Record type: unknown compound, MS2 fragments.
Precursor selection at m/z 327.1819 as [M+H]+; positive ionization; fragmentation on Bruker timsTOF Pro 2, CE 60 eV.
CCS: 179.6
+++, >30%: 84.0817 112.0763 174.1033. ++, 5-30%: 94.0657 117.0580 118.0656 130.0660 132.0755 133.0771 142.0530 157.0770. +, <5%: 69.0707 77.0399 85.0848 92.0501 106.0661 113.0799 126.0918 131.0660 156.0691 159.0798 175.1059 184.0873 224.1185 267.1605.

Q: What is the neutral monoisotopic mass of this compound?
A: 326.1743
Q: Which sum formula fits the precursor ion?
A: C18H23N4O2+
Q: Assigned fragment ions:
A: 174.1033 C10H12N3+, 112.0763 C6H10NO+, 84.0817 C5H10N+
Q: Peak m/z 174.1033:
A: C10H12N3+
Q: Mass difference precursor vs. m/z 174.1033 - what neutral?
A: C8H11NO2
Q: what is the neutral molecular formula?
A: C18H22N4O2
Q: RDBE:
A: 10
Q: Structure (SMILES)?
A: CC(=O)N1CCCC(C(=O)Nc2cc(C)n(-c3ccccc3)n2)C1
